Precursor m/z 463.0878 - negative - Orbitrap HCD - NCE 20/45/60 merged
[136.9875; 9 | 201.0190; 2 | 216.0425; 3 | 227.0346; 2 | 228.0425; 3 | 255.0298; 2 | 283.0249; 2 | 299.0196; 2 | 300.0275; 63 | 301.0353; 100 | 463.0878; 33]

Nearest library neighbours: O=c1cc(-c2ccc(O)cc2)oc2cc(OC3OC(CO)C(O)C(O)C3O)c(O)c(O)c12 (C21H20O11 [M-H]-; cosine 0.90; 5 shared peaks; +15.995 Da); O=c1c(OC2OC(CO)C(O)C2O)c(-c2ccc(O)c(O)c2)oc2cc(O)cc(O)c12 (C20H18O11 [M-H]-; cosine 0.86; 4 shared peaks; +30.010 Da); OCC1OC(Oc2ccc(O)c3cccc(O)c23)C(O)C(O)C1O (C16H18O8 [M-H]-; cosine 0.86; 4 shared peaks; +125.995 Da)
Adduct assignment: [M-H]-
Neutral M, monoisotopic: 464.0955
What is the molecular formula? C21H20O12
Top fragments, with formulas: 301.0353 C15H9O7-, 300.0275 C15H8O7-
Structural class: Flavonoids
NP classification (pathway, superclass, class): Shikimates and Phenylpropanoids; Flavonoids
Compound: 6-Hydroxyluteolin 7-glucoside
Translate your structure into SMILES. O=c1cc(-c2ccc(O)c(O)c2)oc2cc(OC3OC(CO)C(O)C(O)C3O)c(O)c(O)c12
Literature-reported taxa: Globularia alypum, Salvia rosmarinus, Salvia officinalis
